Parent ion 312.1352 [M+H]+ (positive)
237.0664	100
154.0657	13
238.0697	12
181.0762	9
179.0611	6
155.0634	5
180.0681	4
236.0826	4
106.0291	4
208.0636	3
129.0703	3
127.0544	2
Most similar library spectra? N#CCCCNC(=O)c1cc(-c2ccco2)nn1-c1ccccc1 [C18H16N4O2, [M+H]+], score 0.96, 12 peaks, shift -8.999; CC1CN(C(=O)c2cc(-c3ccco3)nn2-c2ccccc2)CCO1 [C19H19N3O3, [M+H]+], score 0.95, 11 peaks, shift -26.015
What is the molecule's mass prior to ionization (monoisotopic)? 311.1270
What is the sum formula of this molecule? C17H17N3O3
Annotate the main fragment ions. 237.0664 C14H9N2O2+, 181.0762 C12H9N2+, 179.0611 C12H7N2+
Neutral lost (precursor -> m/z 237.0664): C3H9NO
Structure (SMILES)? CC(CO)NC(=O)c1cc(-c2ccco2)nn1-c1ccccc1
MS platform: Bruker timsTOF Pro 2
Which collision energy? 40 eV
CCS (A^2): 177.1
